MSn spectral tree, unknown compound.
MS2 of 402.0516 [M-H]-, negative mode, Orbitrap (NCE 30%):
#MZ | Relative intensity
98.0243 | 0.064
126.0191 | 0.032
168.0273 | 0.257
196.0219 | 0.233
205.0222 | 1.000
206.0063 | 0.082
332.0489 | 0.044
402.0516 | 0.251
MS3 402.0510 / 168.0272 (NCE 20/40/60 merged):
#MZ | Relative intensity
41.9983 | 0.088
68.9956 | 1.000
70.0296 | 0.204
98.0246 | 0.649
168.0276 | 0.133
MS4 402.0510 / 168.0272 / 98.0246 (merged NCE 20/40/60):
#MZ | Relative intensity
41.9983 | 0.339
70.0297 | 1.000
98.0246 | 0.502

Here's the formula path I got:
C13H10F6N3O5-, minus C5H6F4N2O4 gives C8H4F2NO-
{"formula": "C13H11F6N3O5", "name": "Topilutamide", "smiles": "CC(O)(CNC(=O)C(F)(F)F)C(=O)Nc1ccc([N+](=O)[O-])c(C(F)(F)F)c1"}
